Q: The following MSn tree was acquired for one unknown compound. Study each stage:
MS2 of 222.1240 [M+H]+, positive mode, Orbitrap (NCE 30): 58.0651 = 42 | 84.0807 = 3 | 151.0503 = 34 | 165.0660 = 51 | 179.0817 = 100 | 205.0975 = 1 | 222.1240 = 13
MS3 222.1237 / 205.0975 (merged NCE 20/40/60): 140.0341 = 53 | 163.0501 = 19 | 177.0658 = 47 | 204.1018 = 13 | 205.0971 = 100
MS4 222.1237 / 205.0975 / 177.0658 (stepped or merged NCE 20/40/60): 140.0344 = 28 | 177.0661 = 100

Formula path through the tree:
C11H16N3O2+, minus H3N gives C11H13N2O2+, minus C2H4 gives C9H9N2O2+
FORMULA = C11H15N3O2
SMILES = O=C(O)c1ccnc(N2CCCNCC2)c1
